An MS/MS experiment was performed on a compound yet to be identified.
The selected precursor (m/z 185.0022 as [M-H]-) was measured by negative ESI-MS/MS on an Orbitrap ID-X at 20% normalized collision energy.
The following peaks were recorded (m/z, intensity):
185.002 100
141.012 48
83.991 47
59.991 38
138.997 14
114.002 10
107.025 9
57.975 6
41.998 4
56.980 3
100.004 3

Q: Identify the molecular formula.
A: C6H6N2O3S
Q: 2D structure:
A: O=C(O)CNC(=O)c1cscn1
